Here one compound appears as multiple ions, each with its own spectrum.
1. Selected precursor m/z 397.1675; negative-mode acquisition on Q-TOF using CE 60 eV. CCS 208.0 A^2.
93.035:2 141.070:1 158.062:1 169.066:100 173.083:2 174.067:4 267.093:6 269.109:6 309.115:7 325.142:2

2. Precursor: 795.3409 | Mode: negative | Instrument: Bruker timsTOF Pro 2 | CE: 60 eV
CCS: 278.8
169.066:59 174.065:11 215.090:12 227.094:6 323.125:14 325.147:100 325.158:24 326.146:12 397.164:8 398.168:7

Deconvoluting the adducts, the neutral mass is 398.1748 from 397.1675 as [M-H]-, 398.1741 from 795.3409 as [2M-H]-.
{"formula": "C24H22N4O2", "fragments": "from the [M-H]- precursor, 169.066 C12H9O-", "smiles": "c1(NC(=O)C(C)Oc2ccc(-c3ccccc3)cc2)cccc(-c2nncn2C)c1", "name": "2-{[1,1'-biphenyl]-4-yloxy}-N-[3-(4-methyl-4H-1,2,4-triazol-3-yl)phenyl]propanamide"}
